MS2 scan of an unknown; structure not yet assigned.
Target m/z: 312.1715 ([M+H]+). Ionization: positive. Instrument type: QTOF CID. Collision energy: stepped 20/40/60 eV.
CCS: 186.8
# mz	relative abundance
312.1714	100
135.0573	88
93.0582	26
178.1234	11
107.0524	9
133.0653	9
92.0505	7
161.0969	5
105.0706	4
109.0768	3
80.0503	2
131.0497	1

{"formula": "C18H21N3O2", "smiles": "CCOc1ccc(C2CC2NC(=O)NCc2cccnc2)cc1", "name": "3-[(1R,2S)-2-(4-ethoxyphenyl)cyclopropyl]-1-[(pyridin-3-yl)methyl]urea"}
